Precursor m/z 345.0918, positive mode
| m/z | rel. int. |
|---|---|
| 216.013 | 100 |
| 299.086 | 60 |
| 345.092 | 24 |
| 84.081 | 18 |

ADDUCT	[M+H]+
FORMULA	C14H17FN2O5S
SMILES	c1cc(C(=O)N2CCCC2(C)C(=O)O)cc(NS(C)(=O)=O)c1F
INSTRUMENT	Bruker timsTOF Pro 2
COLLISION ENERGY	20 eV
CCS	176.6
